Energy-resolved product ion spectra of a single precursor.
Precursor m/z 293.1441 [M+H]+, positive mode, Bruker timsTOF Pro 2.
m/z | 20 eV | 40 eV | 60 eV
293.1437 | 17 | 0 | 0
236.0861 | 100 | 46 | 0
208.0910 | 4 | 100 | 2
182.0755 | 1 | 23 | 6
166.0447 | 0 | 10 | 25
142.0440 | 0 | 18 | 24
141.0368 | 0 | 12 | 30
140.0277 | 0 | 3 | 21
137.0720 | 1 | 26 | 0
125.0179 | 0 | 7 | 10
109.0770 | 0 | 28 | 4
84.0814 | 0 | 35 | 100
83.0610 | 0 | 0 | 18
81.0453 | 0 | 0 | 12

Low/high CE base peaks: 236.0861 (C11H14N3OS+) / 84.0814 (C5H10N+).
Q: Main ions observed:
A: 236.0861 C11H14N3OS+, 208.0910 C10H14N3S+, 182.0755 C8H12N3S+, 166.0447 C7H8N3S+, 142.0440 C5H8N3S+, 140.0277 C5H6N3S+, 125.0179 C5H5N2S+, 84.0814 C5H10N+
Q: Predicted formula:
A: C14H20N4OS
Q: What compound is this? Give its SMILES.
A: CC(Sc1nnc(C2CC2)n1C1CC1)C(=O)NC1CC1
Q: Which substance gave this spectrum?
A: N-cyclopropyl-2-[(4,5-dicyclopropyl-4H-1,2,4-triazol-3-yl)sulfanyl]propanamide
